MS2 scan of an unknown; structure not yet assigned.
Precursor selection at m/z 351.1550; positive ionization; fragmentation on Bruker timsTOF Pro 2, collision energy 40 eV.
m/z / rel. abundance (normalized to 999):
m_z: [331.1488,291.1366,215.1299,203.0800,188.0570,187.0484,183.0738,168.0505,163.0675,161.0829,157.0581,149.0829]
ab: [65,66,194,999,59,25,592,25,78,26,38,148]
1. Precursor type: [M+H]+
2. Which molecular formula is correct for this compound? C16H17F3N6
3. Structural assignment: FC(F)(F)c1cnc(C2CCCN(c3nnc(C)c(C)c3C#N)C2)[nH]1
4. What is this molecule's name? 5,6-dimethyl-3-{3-[5-(trifluoromethyl)-1H-imidazol-2-yl]piperidin-1-yl}pyridazine-4-carbonitrile
